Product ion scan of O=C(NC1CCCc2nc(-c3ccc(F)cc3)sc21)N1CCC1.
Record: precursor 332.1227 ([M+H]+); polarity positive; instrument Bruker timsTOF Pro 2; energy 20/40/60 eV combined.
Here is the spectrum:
111.0270 6
122.0408 12
139.0020 7
232.0596 39 <C13H11FNS+>
247.0339 15 <C12H8FN2OS+>
275.0652 100 <C14H12FN2OS+>
277.0627 6
332.1232 68 <C17H19FN3OS+>
Collision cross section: 180.2
